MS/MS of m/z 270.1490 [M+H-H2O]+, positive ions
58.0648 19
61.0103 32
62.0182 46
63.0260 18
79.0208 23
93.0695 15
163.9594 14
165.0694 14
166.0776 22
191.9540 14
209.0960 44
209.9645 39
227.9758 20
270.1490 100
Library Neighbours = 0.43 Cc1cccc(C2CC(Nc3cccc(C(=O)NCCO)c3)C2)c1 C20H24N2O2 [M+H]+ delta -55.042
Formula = C17H21NO3
Fragments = 209.0960 C15H13O+; 166.0776 C13H10+; 58.0648 C3H8N+
Np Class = Alkaloids / Tyrosine alkaloids
Groups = alcohol, methoxy, tertiary amine, benzene ring
Smiles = COc1ccc2c3c1OC1CC(O)C=CC31CCN(C)C2
Name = Epigalantamine
Instrument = Orbitrap ID-X
Collision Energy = stepped or merged NCE 20/30/60
